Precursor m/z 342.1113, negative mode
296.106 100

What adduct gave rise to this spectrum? [M+HCOO]-. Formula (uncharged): C15H20ClNO3. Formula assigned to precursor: C16H21ClNO5-. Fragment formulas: 296.106 C15H19ClNO3-. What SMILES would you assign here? O=C(O)CC1CCN(CC(O)c2cccc(Cl)c2)CC1. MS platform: Orbitrap ID-X. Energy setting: NCE 20/30/60 merged.
